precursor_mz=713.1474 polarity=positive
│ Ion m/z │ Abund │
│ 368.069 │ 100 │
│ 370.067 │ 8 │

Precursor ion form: [2M+Na]+
MolecularFormula: C16H15N3O4S
Identify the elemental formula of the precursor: C32H30N6NaO8S2+
Instrument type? Bruker timsTOF Pro 2
Collision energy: 40 eV
CCS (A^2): 245.0
